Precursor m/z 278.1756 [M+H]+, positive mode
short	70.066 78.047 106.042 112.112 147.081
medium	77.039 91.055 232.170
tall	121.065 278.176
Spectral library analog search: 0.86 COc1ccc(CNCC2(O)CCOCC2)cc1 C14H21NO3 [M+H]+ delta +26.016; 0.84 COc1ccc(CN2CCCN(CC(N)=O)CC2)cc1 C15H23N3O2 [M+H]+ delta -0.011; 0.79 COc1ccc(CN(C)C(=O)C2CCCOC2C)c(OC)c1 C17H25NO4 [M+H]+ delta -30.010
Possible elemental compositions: C16H23NO3 (+1.9 ppm), C13H24FNO4 (-2.2 ppm), C14H25F2NS (+2.7 ppm), C9H20FN7O2 (+7.5 ppm); 8 CHNOPSFCl formulas within 10 ppm
What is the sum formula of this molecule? C16H23NO3
Which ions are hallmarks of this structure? 121.065 = methoxybenzyl; 91.055 = benzyl/tropylium; 77.039 = phenyl
So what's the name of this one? 2-{4-[2-(4-methoxyphenyl)ethyl]piperidin-1-yl}acetic acid
Deduced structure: C(CC1CCN(CC(=O)O)CC1)c1ccc(OC)cc1
MS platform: Bruker timsTOF Pro 2
Which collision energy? 20/40/60 eV combined
CCS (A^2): 173.5
